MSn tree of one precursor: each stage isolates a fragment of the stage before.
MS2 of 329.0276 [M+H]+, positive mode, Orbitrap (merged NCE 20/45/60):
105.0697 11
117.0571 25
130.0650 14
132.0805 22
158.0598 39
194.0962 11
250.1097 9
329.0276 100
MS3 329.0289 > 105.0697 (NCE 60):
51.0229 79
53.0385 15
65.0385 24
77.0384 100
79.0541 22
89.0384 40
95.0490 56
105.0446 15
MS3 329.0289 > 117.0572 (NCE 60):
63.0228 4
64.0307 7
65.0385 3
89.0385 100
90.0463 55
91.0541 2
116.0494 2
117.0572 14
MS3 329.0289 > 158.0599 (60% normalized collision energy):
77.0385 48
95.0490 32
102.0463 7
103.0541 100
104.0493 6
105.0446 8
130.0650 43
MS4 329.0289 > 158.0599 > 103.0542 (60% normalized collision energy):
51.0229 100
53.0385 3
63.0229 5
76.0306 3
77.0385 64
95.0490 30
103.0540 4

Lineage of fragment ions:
C16H14BrN2O+ -(C8H5BrN2O)-> C8H9+
C16H14BrN2O+ -(C8H7BrNO)-> C8H7N+
C16H14BrN2O+ -(C6H6BrN)-> C10H8NO+ -(C2HNO)-> C8H7+
What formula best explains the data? C16H13BrN2O. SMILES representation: Cc1ccc(C2C=NN(c3ccc(Br)cc3)C2=O)cc1. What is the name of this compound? 2-(4-bromophenyl)-4-(4-methylphenyl)-2,4-dihydro-3H-pyrazol-3-one.
